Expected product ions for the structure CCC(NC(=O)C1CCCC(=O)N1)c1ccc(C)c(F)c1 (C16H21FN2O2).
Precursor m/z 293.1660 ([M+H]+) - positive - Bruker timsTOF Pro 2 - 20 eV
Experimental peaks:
idx	mass/charge	Int.	Annotation
1	98.0602	35	C5H8NO+
2	123.0603	51	C8H8F+
3	143.0812	59	C6H11N2O2+
4	151.0921	100	C10H12F+
Ion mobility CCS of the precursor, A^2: 179.7
